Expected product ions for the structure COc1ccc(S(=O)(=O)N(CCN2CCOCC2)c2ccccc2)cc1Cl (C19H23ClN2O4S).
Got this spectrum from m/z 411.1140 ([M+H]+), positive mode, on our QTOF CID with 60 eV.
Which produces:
(70.0654,6)
(72.0809,2)
(91.0545,3)
(100.0760,100)
(114.0916,9)
(188.9773,3)
Ion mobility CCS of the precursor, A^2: 192.5
